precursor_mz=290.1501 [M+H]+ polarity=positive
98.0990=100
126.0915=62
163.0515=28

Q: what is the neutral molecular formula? C15H19N3O3. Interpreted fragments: 163.0515 C8H7N2O2+; 126.0915 C7H12NO+. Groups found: amide, lactam, primary amine, benzene ring. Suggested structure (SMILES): C1(N)CCCC(C(=O)Nc2ccc3c(c2)OCC(=O)N3)C1. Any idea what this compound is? 3-amino-N-(3-oxo-3,4-dihydro-2H-1,4-benzoxazin-7-yl)cyclohexane-1-carboxamide. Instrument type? Bruker timsTOF Pro 2. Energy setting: 40 eV. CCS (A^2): 200.8.
